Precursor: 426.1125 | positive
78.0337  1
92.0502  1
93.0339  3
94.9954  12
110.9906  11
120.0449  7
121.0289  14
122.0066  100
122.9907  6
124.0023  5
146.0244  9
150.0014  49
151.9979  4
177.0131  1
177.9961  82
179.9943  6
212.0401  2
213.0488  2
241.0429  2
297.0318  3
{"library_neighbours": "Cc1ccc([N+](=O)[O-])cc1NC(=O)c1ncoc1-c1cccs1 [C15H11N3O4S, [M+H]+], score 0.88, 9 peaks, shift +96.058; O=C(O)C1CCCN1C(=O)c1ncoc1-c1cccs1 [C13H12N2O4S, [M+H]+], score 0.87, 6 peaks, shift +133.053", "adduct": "[M+H]+", "candidate_formulas": "C21H19N3O5S (+1.6 ppm), C19H16ClF4N5 (+5.1 ppm), C23H17F2NO5 (-5.3 ppm), C16H25ClFN3O3S2 (+10.0 ppm); 226 CHNOPSFCl formulas within 10 ppm", "formula": "C21H19N3O5S", "fragments": "177.9961 C8H4NO2S+, 150.0014 C7H4NOS+, 146.0244 C8H4NO2+, 122.0066 C6H4NS+, 121.0289 C7H5O2+", "name": "1-{4-[5-(thiophen-2-yl)-1,3-oxazole-4-amido]benzoyl}piperidine-4-carboxylic acid", "smiles": "O=C(Nc1ccc(C(=O)N2CCC(C(=O)O)CC2)cc1)c1ncoc1-c1cccs1", "instrument": "Bruker timsTOF Pro 2", "collision_energy": "60 eV", "ccs": "210.5"}
